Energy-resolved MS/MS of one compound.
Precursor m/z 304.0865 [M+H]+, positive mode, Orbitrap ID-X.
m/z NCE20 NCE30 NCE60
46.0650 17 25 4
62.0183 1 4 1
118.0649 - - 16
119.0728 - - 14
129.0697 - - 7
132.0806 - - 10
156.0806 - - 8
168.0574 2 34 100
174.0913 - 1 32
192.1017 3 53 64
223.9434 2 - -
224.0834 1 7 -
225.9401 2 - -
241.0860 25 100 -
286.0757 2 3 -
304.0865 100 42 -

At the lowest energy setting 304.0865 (C14H20Cl2NO2+) is the base peak; at the highest, 168.0574 (C9H11ClN+) is.
fragments: 241.0860 C12H16ClNO2+, 192.1017 C11H14NO2+, 174.0913 C11H12NO+, 168.0574 C9H11ClN+, 132.0806 C9H10N+, 119.0728 C8H9N+, 118.0649 C8H8N+
formula: C14H19Cl2NO2
smiles: O=C(O)CCCc1ccc(N(CCCl)CCCl)cc1
name: chlorambucil
